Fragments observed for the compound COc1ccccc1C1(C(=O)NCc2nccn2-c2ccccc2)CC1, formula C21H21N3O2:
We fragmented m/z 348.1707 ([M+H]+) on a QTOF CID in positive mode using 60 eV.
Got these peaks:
strong (>30%): 91.055 [C7H7+]
medium (5-30%): 157.076 [C10H9N2+] 156.069 [C10H8N2+] 147.081 [C10H11O+] 132.057 [C7H6N3+] 131.050 [C9H7O+] 130.066 [C9H8N+] 117.068 115.055 [C9H7+] 107.050 [C7H7O+] 104.060 103.055 [C8H7+] 77.040 [C6H5+]
weak (<5%): 128.062 [C10H8+] 119.086 [C9H11+] 79.055 [C6H7+]
CCS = 183.7
